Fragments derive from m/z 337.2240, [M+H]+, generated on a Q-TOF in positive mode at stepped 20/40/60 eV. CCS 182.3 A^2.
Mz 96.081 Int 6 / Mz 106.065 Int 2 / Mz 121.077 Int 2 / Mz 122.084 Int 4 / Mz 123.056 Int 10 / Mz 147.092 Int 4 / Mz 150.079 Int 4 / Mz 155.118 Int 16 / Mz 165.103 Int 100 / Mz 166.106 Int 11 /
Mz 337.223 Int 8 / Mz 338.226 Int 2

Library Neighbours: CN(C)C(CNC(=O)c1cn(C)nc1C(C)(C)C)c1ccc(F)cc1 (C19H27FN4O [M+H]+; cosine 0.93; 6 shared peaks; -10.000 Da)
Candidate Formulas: C10H28N10OS (-0.3 ppm), C17H28N4O3 (+1.7 ppm), C17H31ClF2N2 (+7.0 ppm), C17H33FO3S (+9.8 ppm); 19 CHNOPSFCl formulas within 10 ppm
Formula: C17H28N4O3
Smiles: CNC(=O)CC1(O)CCCN(C(=O)c2cn(C)nc2C(C)(C)C)C1
